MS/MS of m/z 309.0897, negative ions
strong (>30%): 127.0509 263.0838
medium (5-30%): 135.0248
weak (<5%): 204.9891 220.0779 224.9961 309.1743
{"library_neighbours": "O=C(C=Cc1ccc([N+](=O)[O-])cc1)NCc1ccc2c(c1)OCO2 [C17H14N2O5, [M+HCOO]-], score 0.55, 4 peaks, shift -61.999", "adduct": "[M+HCOO]-", "candidate_formulas": "C8H16F4N2OS (-1.7 ppm), C13H13FN2O3 (+1.8 ppm), C11H18FO4P (-4.5 ppm); 13 CHNOPSFCl formulas within 5 ppm", "formula": "C13H13FN2O3", "fragments": "263.0838 C13H12FN2O3-, 135.0248 C8H4FO-, 127.0509 C5H7N2O2-", "neutral_losses": "CH2O2 (formic acid from the adduct) to 263.0838", "rdbe": "8", "smiles": "O=C1CCC(NC(=O)Cc2ccc(F)cc2)C(=O)N1", "instrument": "Orbitrap ID-X", "collision_energy": "NCE 20%"}
